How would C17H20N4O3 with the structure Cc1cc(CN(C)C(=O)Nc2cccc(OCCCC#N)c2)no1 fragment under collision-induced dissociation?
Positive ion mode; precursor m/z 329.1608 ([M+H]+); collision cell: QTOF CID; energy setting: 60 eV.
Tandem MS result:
1) 81.035=34
2) 84.045=787
3) 96.045=999
4) 108.046=38
5) 118.030=36
6) 122.061=22
7) 127.087=322
8) 136.039=139
CCS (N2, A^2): 176.8
